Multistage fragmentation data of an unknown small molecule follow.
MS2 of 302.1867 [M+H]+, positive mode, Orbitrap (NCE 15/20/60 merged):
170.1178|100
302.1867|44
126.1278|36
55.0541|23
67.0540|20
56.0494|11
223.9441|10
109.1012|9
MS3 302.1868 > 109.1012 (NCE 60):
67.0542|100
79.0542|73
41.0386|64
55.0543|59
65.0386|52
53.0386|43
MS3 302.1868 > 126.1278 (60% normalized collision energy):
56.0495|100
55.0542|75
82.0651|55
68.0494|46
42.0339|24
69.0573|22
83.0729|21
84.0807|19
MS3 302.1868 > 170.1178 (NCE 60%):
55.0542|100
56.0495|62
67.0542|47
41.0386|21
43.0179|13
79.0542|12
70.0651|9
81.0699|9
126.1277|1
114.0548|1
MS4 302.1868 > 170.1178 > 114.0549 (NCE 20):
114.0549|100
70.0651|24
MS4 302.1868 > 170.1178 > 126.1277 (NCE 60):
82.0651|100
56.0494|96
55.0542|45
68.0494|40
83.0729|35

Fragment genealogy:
C17H24N3O2+ -(C9H11N3O2)-> C8H13+
C17H24N3O2+ -(C9H8N2O2)-> C8H16N+
Q: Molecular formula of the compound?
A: C17H23N3O2
Q: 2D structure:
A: CCC1(CO)CCN(c2nc(-c3ccc(C)cc3)no2)CC1
